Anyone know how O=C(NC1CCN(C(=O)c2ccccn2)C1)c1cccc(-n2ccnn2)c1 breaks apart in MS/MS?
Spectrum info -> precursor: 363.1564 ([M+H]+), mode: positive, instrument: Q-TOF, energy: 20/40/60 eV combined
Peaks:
75.023 10
78.035 19
89.039 18
106.029 12
116.050 64
135.056 4
144.045 100
175.088 14
193.098 5
213.103 3
335.151 43
363.157 83
